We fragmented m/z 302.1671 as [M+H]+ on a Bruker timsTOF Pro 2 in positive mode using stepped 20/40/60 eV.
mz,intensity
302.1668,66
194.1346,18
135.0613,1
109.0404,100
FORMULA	C17H20FN3O
RDBE	9
NAME	4-[(3-fluorophenyl)methyl]-1-(3-methyl-1H-pyrazole-5-carbonyl)piperidine
SMILES	Cc1cc(C(=O)N2CCC(Cc3cccc(F)c3)CC2)[nH]n1
